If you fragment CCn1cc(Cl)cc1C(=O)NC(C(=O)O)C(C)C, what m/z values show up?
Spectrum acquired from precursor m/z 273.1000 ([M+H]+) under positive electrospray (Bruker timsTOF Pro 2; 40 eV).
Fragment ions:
# above 30% of base peak
156.022 [C7H7ClNO+]
# 5-30%
93.058 [C6H7N+] 99.996 [C4H3ClN+] 127.991 [C5H3ClNO+] 128.027 [C6H7ClN+]
# below 5%
92.050 [C6H6N+] 101.016 138.012 [C7H5ClN+]
